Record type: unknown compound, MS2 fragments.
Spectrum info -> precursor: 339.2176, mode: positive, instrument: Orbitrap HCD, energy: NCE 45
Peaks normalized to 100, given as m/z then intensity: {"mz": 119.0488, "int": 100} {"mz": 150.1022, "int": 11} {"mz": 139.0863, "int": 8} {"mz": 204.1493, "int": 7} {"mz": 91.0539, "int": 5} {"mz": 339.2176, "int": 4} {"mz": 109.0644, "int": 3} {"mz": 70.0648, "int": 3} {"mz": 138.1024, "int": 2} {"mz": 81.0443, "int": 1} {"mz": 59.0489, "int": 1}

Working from [M+H]+: M = 339.2176 - 1.0073 = 338.2103 Da.
Even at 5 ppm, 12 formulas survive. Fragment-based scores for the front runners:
C20H26N4O -1.0 ppm, 100%
C19H30O5 +3.0 ppm, 77%
C13H23FN10 +3.6 ppm, 21%
C17H27FN4O2 -4.4 ppm, 100%
Coverage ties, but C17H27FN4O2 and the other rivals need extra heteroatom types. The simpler C20H26N4O is right (-1.0 ppm; RDBE 10).
So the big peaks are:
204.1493 C12H18N3+, loss of C8H9NO
150.1022 C8H12N3+, loss of C12H15NO
119.0488 C8H7O+, loss of C12H20N4
91.0539 C7H7+, loss of C13H20N4O
Identification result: 2-methyl-N-{1-[2-(propan-2-yl)pyrimidin-4-yl]piperidin-4-yl}benzamide (C20H26N4O) with SMILES N(C(=O)c1ccccc1C)C1CCN(c2ccnc(C(C)C)n2)CC1.
